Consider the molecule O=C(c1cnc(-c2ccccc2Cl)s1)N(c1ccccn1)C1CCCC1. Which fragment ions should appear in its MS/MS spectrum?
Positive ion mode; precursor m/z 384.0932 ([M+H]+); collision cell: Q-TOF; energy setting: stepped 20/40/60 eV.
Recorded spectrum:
78.035 13 [C5H4N+],
95.061 7 [C5H7N2+],
121.040 18 [C6H5N2O+],
135.056 18 [C7H7N2O+],
179.028 100,
193.983 25 [C9H5ClNS+],
195.998 40 [C9H7ClNS+],
220.994 23 [C10H6ClN2S+],
221.982 9,
247.090 45,
298.021 6 [C15H9ClN3S+],
316.031 14 [C15H11ClN3OS+],
384.094 42 [C20H19ClN3OS+]
